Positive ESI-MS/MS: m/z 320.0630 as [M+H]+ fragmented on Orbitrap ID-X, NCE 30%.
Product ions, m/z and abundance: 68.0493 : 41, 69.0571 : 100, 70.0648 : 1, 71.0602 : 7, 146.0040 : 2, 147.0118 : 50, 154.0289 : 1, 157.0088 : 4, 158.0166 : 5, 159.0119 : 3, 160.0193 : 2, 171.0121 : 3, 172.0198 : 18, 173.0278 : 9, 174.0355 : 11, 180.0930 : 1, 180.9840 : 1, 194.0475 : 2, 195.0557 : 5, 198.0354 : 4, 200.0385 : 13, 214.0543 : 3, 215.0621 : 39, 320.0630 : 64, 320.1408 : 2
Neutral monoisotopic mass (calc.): 319.0558. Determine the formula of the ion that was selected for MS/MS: C12H16ClFN3O2S+. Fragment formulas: 200.0385 C8H8ClFN3+, 173.0278 C7H7ClFN2+, 158.0166 C7H6ClFN+, 147.0118 C5H5ClFN2+, 69.0571 C4H7N+, 68.0493 C4H6N+. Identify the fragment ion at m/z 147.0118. C5H5ClFN2+. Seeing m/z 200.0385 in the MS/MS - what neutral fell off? C4H8O2S. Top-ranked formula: C12H15ClFN3O2S. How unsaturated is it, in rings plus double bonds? 6. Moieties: aniline nitrogen, sulfonamide, pyridine, piperazine, aryl fluoride, aryl chloride. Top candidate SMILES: O=S(=O)(C1CC1)N1CCN(c2ncc(Cl)cc2F)CC1.
